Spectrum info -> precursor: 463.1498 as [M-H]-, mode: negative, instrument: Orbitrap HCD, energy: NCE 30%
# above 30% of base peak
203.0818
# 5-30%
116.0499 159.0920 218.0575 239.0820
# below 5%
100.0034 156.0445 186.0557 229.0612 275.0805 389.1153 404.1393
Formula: C25H24N2O7
Smiles: COc1cc2oc(=O)c(CC(=O)NC(Cc3c[nH]c4ccccc34)C(=O)O)c(C)c2cc1OC
